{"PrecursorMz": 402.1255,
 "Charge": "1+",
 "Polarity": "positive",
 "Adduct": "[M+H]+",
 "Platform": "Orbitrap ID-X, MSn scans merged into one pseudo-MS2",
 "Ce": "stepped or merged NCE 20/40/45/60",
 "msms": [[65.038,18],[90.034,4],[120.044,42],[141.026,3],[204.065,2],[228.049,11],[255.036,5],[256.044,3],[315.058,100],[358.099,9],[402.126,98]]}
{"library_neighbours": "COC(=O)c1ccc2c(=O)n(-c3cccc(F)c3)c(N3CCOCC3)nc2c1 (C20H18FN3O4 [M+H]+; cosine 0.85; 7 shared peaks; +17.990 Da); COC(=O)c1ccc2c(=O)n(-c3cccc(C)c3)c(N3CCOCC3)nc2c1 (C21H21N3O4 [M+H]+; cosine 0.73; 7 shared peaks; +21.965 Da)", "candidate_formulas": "C20H17F2N3O4 (-1.2 ppm), C13H23NO13 (+3.2 ppm), C14H21FN7O2PS (-4.2 ppm); 81 CHNOPSFCl formulas within 5 ppm", "formula": "C20H17F2N3O4", "precursor_ion": "C20H18F2N3O4+", "smiles": "c1(F)cc(F)cc(-n2c(N3CCOCC3)nc3cc(C(=O)OC)ccc3c2=O)c1", "name": "METHYL 3-(3,5-DIFLUOROPHENYL)-2-(MORPHOLIN-4-YL)-4-OXO-3,4-DIHYDROQUINAZOLINE-7-CARBOXYLATE"}
